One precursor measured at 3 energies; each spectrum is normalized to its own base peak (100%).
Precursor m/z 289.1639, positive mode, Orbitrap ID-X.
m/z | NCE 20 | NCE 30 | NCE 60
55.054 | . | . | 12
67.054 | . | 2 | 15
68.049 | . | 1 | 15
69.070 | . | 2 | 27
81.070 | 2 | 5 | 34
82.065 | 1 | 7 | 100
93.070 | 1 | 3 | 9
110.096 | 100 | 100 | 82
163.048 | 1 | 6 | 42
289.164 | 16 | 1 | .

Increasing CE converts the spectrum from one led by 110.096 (C7H12N+) to one led by 82.065 (C5H8N+).
1. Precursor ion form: [M+H]+
2. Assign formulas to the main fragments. 163.048 C6H6F3N2+; 110.096 C7H12N+; 82.065 C5H8N+; 81.070 C6H9+; 69.070 C5H9+; 68.049 C4H6N+; 67.054 C5H7+; 55.054 C4H7+
3. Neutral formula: C13H19F3N4
4. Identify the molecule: N-{[1-methyl-3-(trifluoromethyl)-1H-pyrazol-5-yl]methyl}-5-azaspiro[3.4]octan-8-amine
5. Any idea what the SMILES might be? Cn1nc(C(F)(F)F)cc1CNC1CCNC12CCC2
